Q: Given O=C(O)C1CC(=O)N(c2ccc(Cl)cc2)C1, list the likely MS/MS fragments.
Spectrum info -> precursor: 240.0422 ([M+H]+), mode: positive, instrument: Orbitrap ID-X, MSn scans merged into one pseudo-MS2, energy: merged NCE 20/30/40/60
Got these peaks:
mz | Rel. Int.
240.0423 | 20
194.0367 | 12
152.0705 | 64
140.0260 | 100
139.0057 | 7
138.0104 | 4
130.0650 | 3
129.0101 | 7
112.0073 | 9
110.9996 | 4
105.0572 | 14
104.0494 | 10
95.0490 | 7
83.0489 | 2
77.0385 | 7
75.0229 | 23
56.0494 | 31
51.0229 | 5
